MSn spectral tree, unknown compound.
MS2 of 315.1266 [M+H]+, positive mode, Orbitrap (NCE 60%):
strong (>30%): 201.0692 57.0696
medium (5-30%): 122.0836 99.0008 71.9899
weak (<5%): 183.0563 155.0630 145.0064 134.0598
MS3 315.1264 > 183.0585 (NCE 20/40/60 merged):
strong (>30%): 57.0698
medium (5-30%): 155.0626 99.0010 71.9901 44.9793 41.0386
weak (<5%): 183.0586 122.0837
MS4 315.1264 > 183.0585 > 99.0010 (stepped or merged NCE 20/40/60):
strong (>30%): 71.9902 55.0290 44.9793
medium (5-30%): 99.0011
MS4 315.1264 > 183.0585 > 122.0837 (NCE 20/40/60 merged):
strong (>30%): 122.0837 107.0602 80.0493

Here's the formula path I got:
C16H19N4OS+ -(C8H8N2)-> C8H11N2OS+ -(C5H8O)-> C3H3N2S+
FORMULA	C16H18N4OS
SMILES	CC(C)CNc1nc(C(=O)Nc2cccc3[nH]ccc23)cs1
